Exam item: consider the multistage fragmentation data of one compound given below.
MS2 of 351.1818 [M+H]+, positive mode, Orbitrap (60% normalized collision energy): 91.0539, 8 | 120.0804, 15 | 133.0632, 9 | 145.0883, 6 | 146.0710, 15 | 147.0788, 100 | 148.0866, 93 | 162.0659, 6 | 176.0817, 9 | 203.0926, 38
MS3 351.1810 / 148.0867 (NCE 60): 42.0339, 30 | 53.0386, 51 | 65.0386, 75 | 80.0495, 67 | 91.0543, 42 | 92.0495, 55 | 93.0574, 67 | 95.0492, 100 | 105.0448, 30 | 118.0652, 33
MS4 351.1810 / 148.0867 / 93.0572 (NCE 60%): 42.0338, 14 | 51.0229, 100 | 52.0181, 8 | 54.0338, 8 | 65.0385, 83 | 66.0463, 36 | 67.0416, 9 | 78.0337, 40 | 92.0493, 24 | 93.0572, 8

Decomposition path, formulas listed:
C20H23N4O2+, minus C12H13NO2 gives C8H10N3+, minus C2H3N2 gives C6H7N+
Formula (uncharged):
C20H22N4O2
Write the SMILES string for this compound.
Cc1cc(C(=O)N2CCC(CO)(c3ccccc3)C2)c2c(C)[nH]nc2n1
